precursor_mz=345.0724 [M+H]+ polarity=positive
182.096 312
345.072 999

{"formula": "C17H16N2O2S2", "precursor_ion": "C17H17N2O2S2+", "fragments": "182.096 C13H12N+", "smiles": "Cc1cccc(-c2ncccc2CNS(=O)(=O)c2cccs2)c1", "name": "N-{[2-(3-METHYLPHENYL)PYRIDIN-3-YL]METHYL}THIOPHENE-2-SULFONAMIDE", "instrument": "Orbitrap ID-X", "collision_energy": "20% (normalized)"}
